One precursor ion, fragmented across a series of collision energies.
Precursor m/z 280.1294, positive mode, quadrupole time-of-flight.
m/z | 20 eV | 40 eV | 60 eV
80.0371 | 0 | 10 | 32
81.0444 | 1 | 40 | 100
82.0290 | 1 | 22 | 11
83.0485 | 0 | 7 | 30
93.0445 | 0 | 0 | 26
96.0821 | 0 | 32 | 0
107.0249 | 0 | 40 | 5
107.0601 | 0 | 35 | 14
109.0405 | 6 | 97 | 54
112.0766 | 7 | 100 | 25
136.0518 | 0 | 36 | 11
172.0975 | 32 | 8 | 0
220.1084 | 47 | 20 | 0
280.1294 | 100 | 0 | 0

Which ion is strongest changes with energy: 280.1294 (C13H18N3O4+) at the low end, 81.0444 (C4H5N2+) at the high end.
- In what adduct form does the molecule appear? [M+H]+
- Elemental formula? C13H17N3O4
- What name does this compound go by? 3-{N-[(oxolan-2-yl)methyl]-1-(pyridazin-4-yl)formamido}propanoic acid
- Best-matching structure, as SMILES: C(CN(CC1CCCO1)C(=O)c1ccnnc1)C(=O)O
